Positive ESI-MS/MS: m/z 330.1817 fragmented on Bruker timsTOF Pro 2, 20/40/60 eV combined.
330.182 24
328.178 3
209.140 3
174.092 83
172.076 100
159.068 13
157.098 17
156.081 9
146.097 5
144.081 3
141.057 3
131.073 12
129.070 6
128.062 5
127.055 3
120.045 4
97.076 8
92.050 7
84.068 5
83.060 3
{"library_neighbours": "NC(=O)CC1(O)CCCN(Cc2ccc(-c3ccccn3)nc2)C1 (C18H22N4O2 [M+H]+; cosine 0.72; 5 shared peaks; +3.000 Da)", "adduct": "[M+H]+", "neutral_mass": "329.1739", "formula": "C18H23N3O3", "smiles": "c1cc(C)nc2c(O)ccc(CN3CCN(C(=O)COC)CC3)c12"}
